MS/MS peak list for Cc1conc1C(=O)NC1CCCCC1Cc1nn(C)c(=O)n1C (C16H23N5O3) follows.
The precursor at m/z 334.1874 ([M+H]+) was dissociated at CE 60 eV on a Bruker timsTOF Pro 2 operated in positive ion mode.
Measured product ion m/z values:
126.0664 | 100%; 81.0705 | 22%; 69.0453 | 15%; 110.0239 | 14%; 79.0548 | 13%; 128.0819 | 4%; 180.1138 | 4%; 140.0823 | 4%; 77.0394 | 3%; 113.0590 | 3%; 208.1449 | 3%; 95.0862 | 2%
